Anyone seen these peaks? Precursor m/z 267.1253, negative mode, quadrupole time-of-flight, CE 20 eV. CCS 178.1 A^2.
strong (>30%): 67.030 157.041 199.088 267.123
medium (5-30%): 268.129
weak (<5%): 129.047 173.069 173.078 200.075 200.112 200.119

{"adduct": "[M-H]-", "formula": "C15H16N4O", "fragments": "199.088 C12H11N2O-; 157.041 C9H5N2O-; 67.030 C3H3N2-", "smiles": "c1cn(CCCC(=O)NCc2ccc(C#N)cc2)cn1"}
